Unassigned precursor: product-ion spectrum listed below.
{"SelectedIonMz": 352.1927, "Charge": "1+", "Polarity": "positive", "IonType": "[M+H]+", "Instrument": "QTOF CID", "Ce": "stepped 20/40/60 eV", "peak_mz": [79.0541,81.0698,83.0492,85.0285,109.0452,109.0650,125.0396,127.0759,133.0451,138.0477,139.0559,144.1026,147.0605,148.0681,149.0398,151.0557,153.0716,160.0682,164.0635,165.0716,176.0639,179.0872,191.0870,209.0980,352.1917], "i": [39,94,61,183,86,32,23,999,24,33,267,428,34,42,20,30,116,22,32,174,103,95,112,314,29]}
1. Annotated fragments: 209.0980 C12H14FO2+; 191.0870 C12H12FO+; 165.0716 C10H10FO+; 153.0716 C9H10FO+; 144.1026 C7H14NO2+; 139.0559 C8H8FO+; 127.0759 C7H11O2+; 85.0285 C4H5O2+
2. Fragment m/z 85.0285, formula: C4H5O2+
3. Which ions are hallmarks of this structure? 109.0452 = fluorobenzyl
4. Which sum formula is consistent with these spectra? C19H26FNO4
5. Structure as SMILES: COc1cccc(C2(NC(=O)CCC3CCCO3)CCOCC2)c1F
6. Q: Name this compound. N-[4-(2-fluoro-3-methoxyphenyl)oxan-4-yl]-3-(oxolan-2-yl)propanamide
